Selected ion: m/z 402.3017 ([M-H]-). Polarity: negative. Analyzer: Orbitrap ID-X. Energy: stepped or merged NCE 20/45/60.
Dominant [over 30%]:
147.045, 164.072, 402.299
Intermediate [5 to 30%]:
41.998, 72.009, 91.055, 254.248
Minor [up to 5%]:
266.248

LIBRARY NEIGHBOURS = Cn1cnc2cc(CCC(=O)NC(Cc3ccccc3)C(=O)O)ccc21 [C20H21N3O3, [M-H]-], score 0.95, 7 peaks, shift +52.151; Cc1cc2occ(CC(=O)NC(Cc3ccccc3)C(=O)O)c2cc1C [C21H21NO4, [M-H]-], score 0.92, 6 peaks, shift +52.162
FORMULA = C25H41NO3
FRAGMENTS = 164.072 C9H10NO2-, 147.045 C9H7O2-, 91.055 C7H7-
NAME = 2-(14-methylpentadecanoylamino)-3-phenylpropanoic acid
SMILES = c1(CC(NC(=O)CCCCCCCCCCCCC(C)C)C(=O)O)ccccc1
